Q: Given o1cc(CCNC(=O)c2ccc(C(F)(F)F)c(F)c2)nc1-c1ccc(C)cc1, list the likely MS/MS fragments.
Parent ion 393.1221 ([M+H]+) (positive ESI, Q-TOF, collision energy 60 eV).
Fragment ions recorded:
INTENSE (30-100%): m/z 118.065 [C8H8N+], 163.017 [C7H3F4+]
MODERATE (5-30%): m/z 191.013, 91.054 [C7H7+], 69.033, 158.097 [C11H12N+], 119.049, 186.092, 131.085
FAINT (0-5%): m/z 116.057, 105.070, 117.070, 143.073 [C10H9N+], 115.054
Ion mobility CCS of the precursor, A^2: 190.8
